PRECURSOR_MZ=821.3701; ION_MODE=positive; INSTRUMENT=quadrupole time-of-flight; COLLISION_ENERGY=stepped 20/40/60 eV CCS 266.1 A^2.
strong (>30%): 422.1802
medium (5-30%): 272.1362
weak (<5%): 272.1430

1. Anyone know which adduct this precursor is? [2M+Na]+
2. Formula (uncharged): C20H25N5O4
3. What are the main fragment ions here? 422.1802 C20H25N5NaO4+
4. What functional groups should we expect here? ester; methoxy; urea; pyridine
5. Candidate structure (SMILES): c1cc(N2CCCN(C(=O)Nc3cccnc3OC)CC2)ncc1C(=O)OCC
